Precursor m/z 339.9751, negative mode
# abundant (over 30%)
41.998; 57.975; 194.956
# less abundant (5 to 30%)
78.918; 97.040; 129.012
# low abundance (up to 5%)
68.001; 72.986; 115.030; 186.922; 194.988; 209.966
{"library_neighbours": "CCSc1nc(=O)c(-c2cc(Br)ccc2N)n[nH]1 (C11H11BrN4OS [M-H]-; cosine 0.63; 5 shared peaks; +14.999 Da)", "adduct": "[M-H]-", "neutral_mass": "340.9834", "formula": "C12H12BrN3O2S", "fragments": "129.012 C4H5N2OS-; 97.040 C4H5N2O-; 78.918 Br-; 57.975 CNS-; 41.998 CNO-", "diagnostic_ions": "78.918 = bromide; 41.998 = cyanate", "smiles": "CCc1nnc(SCC(=O)Nc2cccc(Br)c2)o1", "instrument": "Orbitrap ID-X", "collision_energy": "60% (normalized)"}
